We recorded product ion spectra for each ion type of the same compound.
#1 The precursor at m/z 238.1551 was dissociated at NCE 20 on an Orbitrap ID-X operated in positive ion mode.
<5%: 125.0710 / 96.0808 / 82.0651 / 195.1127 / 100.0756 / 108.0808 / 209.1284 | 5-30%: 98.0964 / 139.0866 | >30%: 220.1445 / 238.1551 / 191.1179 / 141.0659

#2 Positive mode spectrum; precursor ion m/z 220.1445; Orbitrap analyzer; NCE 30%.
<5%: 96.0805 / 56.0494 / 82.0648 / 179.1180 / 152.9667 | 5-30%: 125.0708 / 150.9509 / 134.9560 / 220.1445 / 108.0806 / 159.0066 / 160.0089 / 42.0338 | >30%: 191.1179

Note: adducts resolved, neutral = 237.1478 from 238.1551 as [M+H]+; 237.1478 from 220.1445 as [M+H-H2O]+.
Formula: C12H19N3O2
Fragments: from the [M+H-H2O]+ precursor, 191.1179 C11H15N2O+; 125.0708 C6H9N2O+; 108.0806 C7H10N+; 96.0805 C6H10N+; 42.0338 C2H4N+
Smiles: O1c2cn(CC)nc2C(O)CC12CCNCC2
